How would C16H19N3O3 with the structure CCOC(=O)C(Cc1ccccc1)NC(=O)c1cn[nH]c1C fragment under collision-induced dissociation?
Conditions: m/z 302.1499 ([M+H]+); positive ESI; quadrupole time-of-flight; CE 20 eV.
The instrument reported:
strong (>30%): 109.040 [C5H5N2O+] 302.150 [C16H20N3O3+]
medium (5-30%): 120.082 [C8H10N+] 194.118 [C11H16NO2+] 228.113 [C13H14N3O+] 242.039
weak (<5%): 200.029 241.046
Ion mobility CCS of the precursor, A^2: 178.4
